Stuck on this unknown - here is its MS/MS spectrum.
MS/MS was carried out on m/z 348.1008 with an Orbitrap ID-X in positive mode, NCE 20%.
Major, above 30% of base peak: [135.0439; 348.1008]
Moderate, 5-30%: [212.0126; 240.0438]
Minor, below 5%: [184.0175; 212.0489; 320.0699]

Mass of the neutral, [M+H]+ basis: 348.1008 - 1.0073 = 347.0935 Da
Of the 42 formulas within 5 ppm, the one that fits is C16H17N3O4S (-1.3 ppm, RDBE 10).
Fragments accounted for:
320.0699 C14H14N3O4S+, loss of ethylene (C2H4)
240.0438 C9H10N3O3S+, loss of C7H8O
212.0489 C8H10N3O2S+, loss of C8H8O2
212.0126 C7H6N3O3S+, loss of C9H12O
135.0439 C8H7O2+, loss of C8H11N3O2S; methylenedioxybenzyl or methoxybenzoyl
Output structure CCOC(=O)c1cnc(SCC(=O)c2ccc(OC)cc2)nc1N, formula C16H17N3O4S.
